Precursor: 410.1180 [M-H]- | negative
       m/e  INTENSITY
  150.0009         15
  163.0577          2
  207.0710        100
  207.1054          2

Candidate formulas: C21H21N3O4S (0.0 ppm), C24H17F4NO (+1.6 ppm), C14H25ClF3NO7 (-4.6 ppm); 89 CHNOPSFCl formulas within 5 ppm. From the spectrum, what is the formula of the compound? C21H21N3O4S. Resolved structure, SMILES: CCCCC(=O)Nc1ccc(SCc2nnc(-c3ccc4c(c3)OCO4)o2)cc1. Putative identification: N-[4-({[5-(2H-1,3-BENZODIOXOL-5-YL)-1,3,4-OXADIAZOL-2-YL]METHYL}SULFANYL)PHENYL]PENTANAMIDE. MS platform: Orbitrap ID-X. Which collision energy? NCE 30%.
